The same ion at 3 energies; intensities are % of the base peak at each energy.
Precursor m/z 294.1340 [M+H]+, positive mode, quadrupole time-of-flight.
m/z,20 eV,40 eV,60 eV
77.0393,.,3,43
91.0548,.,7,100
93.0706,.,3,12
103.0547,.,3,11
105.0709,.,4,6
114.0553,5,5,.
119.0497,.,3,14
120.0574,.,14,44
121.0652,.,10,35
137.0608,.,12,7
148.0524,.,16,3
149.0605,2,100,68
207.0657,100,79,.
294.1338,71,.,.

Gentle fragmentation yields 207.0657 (C11H11O4+) as the main ion, while stronger fragmentation makes 91.0548 (C7H7+) the main ion.
1. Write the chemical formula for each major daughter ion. 207.0657 C11H11O4+; 149.0605 C9H9O2+; 148.0524 C9H8O2+; 137.0608 C8H9O2+; 121.0652 C8H9O+; 120.0574 C8H8O+; 119.0497 C8H7O+; 103.0547 C8H7+
2. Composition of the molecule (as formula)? C15H19NO5
3. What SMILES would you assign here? Cc1cc(C(=O)N2CCOCC2)cc(C)c1OCC(=O)O
